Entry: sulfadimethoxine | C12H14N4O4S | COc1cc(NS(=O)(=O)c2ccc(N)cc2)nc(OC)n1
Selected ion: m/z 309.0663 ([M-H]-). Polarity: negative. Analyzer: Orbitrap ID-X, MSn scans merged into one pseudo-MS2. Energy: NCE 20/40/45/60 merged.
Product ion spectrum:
41.998 24
65.014 59
65.998 37
66.009 272
92.025 27 C4H2N3-
107.012 27
122.036 69 C5H4N3O-
131.061 34
139.038 130 C5H5N3O2-
144.056 24
154.062 72 C6H8N3O2-
171.023 28 C6H7N2O2S-
171.043 47
174.067 36
195.023 38
199.062 22
215.057 31
229.072 58
230.080 24
309.065 999 C12H13N4O4S-
